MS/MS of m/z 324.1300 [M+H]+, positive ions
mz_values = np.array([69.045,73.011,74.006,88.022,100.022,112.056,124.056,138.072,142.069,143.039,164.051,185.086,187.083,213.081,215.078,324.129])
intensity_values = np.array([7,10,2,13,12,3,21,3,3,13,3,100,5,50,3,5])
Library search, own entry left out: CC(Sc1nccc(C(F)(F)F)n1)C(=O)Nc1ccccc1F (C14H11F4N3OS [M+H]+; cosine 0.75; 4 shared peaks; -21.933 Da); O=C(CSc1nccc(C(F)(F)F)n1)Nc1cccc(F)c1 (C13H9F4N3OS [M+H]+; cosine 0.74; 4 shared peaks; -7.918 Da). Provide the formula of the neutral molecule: C14H18FN5OS. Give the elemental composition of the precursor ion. C14H19FN5OS+. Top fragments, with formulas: 213.081 C8H13N4OS+, 143.039 C4H7N4S+, 138.072 C8H9FN+, 124.056 C7H7FN+, 112.056 C6H7FN+, 100.022 C4H6NS+, 88.022 C3H6NS+, 73.011 C3H5S+. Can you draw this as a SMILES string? CCCn1nnnc1CSC(C)C(=O)Nc1cccc(F)c1. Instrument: Bruker timsTOF Pro 2. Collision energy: stepped 20/40/60 eV. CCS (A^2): 176.5.
